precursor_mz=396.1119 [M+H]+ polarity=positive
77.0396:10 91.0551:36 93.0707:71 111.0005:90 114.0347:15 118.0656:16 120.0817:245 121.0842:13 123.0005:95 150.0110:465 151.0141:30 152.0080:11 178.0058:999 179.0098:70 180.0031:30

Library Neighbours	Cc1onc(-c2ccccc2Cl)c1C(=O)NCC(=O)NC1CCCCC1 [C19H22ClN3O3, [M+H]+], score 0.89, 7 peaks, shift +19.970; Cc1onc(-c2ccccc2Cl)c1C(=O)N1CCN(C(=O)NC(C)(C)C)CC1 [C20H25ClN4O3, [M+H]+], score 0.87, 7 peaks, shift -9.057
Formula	C21H18ClN3O3
Fragments	178.0058 C9H5ClNO+, 150.0110 C8H5ClN+, 120.0817 C8H10N+
Diagnostic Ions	91.0551 = benzyl/tropylium
Groups	amide, benzene ring, aryl chloride
Smiles	Cc1onc(-c2ccccc2Cl)c1C(=O)NCC(=O)N1Cc2ccccc2C1
Instrument	Bruker timsTOF Pro 2
Collision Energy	60 eV
Ccs	193.8
